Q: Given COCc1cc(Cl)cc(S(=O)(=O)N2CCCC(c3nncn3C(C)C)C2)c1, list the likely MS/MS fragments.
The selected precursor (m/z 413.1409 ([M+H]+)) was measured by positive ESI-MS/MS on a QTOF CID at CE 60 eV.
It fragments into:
80.050  0.25 [C5H6N+];
83.074  0.20 [C5H9N+];
96.056  0.47 [C4H6N3+];
120.056  0.30 [C6H6N3+];
121.064  0.18 [C8H9O+];
122.072  0.38 [C6H8N3+];
123.070  0.21;
125.016  1.00 [C7H6Cl+];
129.070  0.21;
133.064  0.24;
150.090  0.23;
151.098  0.31 [C7H11N4+]
CCS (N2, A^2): 201.0
